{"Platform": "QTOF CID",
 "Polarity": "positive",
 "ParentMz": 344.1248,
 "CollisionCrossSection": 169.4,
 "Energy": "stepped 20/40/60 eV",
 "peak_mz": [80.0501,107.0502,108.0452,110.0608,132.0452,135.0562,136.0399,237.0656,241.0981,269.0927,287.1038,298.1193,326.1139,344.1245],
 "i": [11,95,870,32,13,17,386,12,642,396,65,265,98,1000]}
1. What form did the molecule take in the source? [M+H]+
2. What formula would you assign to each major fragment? 269.0927 C15H13N2O3+, 241.0981 C14H13N2O2+, 108.0452 C6H6NO+
3. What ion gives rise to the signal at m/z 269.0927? C15H13N2O3+
4. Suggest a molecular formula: C17H17N3O5
5. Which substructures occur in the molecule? carboxylic acid, amide, benzene ring, pyridine
6. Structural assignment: Cn1c(C(=O)Nc2ccc(CC(=O)NCC(=O)O)cc2)cccc1=O
7. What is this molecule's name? 2-{2-[4-(1-methyl-6-oxo-1,6-dihydropyridine-2-amido)phenyl]acetamido}acetic acid
